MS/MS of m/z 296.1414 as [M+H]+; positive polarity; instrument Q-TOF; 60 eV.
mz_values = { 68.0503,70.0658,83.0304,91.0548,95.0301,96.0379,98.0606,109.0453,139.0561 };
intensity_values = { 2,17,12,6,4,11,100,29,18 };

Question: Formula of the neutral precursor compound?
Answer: C14H18FN3O3
Question: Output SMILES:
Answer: COc1cc(F)cc(CNC(=O)NC2CC(=O)N(C)C2)c1
Question: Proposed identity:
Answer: 1-[(3-fluoro-5-methoxyphenyl)methyl]-3-(1-methyl-5-oxopyrrolidin-3-yl)urea
